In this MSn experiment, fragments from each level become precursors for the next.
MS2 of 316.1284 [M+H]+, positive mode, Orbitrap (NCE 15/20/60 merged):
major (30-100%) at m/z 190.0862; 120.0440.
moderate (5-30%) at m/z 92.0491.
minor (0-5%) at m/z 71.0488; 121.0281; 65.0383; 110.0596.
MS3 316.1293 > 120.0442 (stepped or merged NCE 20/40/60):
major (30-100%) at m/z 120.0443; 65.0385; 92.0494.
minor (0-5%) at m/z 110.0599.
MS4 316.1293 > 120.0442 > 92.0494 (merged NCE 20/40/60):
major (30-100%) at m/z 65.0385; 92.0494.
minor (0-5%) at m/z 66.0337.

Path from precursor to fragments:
C16H18N3O4+ -(C9H12N2O3)-> C7H6NO+ -(CO)-> C6H6N+
- What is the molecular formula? C16H17N3O4
- Can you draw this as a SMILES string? CCCC(=O)Nc1ccc(C(=O)NNC(=O)c2ccco2)cc1
- What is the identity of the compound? N-(4-{[2-(2-furoyl)hydrazino]carbonyl}phenyl)butanamide
